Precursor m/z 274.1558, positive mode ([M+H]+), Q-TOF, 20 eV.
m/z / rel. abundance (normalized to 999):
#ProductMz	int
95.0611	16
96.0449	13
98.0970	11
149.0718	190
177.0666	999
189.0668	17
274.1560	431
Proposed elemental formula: C15H19N3O2. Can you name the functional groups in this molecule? amide; lactam; pyridine. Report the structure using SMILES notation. O=C(Nc1ccncc1)C1CC(=O)N(C2CCCC2)C1.
